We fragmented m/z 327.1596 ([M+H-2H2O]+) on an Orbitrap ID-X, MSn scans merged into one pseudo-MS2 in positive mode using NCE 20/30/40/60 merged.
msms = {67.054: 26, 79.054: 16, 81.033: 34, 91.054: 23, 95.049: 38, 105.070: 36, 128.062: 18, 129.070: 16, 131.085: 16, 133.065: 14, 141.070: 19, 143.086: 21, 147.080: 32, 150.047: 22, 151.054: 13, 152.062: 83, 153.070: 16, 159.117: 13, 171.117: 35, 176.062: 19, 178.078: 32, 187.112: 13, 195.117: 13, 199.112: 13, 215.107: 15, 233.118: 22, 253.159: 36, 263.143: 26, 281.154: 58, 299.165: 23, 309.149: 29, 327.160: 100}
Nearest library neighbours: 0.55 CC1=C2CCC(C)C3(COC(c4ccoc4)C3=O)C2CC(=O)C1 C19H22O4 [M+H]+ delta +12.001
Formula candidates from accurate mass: C11H28F2N6OS2 (+0.1 ppm), C12H28ClFN4O5 (+0.6 ppm), C20H26O6 (+1.4 ppm), C18H31FO2S2 (-4.1 ppm), C14H22N10S (-4.2 ppm); 34 CHNOPSFCl formulas within 5 ppm
Formula: C20H26O6
Determine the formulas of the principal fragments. 281.154 C19H21O2+, 105.070 C8H9+, 95.049 C6H7O+
What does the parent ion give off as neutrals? CH2O2 (formic acid (or H2O + CO)) to 281.154
Assigned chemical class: Prenol lipids / Terpene lactones
What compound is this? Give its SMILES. CC1CC(O)C2(CO)C(CO)=CCCC2C12CC(c1ccoc1)OC2=O
